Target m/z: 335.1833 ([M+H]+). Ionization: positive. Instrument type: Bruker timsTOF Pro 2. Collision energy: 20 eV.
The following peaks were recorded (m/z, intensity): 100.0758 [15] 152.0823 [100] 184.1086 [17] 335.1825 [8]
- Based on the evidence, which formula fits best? C15H22N6O3
- Which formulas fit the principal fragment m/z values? 184.1086 C8H14N3O2+; 152.0823 C7H10N3O+; 100.0758 C5H10NO+
- Candidate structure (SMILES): CCc1cc(NC(=O)N2CC(OC)CC2c2nc(C)no2)n(C)n1
